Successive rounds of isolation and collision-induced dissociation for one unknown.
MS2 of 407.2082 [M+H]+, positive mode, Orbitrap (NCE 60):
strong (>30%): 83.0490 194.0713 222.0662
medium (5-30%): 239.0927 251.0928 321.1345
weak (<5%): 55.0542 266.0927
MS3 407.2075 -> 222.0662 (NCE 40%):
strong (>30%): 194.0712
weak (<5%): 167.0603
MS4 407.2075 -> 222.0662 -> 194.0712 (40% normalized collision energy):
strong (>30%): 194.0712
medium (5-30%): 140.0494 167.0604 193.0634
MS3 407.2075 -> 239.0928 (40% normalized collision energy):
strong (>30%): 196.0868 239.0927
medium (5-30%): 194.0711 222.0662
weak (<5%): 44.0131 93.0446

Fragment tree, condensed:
C23H27N4O3+ -(C10H19NO2)-> C13H8N3O+ -(CO)-> C12H8N3+
Which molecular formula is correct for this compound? C23H26N4O3. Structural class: Organoheterocyclic compounds > Piperidines. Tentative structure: CC(C)n1c(-c2cccc(C(=O)N3CCC4(CC3)OCCO4)c2)nc2cccnc21.
